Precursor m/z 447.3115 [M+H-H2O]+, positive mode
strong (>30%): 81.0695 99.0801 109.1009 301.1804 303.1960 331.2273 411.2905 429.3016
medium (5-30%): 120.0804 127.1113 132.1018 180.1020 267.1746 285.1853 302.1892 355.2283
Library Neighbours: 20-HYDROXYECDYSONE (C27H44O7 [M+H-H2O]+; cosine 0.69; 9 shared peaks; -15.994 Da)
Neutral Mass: 464.3138
Candidate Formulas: C19H42FN8O2P (-1.0 ppm), C27H44O6 (+2.2 ppm), C25H46F2O3S (+2.6 ppm), C26H45N2O3P (-4.3 ppm), C18H41FN10OS (-4.7 ppm); 27 CHNOPSFCl formulas within 5 ppm
Formula: C27H44O6
Fragments: 303.1960 C19H27O3+; 109.1009 C8H13+; 99.0801 C6H11O+
Class: Steroids and steroid derivatives / Bile acids, alcohols and derivatives
Np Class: Terpenoids / Steroids
Smiles: CC(C(O)CCC(C)(C)O)C1CCC2(O)C3=CC(=O)C4CC(O)C(O)CC4(C)C3CCC12C
Instrument: Orbitrap ID-X
Collision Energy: 30% (normalized)
